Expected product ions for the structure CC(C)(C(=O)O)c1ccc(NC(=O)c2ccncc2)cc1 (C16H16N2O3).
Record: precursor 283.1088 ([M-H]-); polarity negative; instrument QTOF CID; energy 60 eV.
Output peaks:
• 78.0351  100 C5H4N-
• 197.0725  10 C12H9N2O-
• 223.0874  25 C14H11N2O-
• 235.0898  5 C15H11N2O-
• 237.1044  23 C15H13N2O-
• 237.1113  4
CCS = 171.7
